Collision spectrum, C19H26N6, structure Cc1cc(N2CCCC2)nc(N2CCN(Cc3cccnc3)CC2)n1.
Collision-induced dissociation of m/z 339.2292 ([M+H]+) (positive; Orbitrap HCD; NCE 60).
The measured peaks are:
intense (over 30%): 205.1447
moderate (5 to 30%): 92.0490, 94.0646, 134.0960, 146.0960, 179.1289, 191.1290, 231.1606
faint (up to 5%): 118.0646, 145.0757, 180.1127, 203.1291, 246.1715
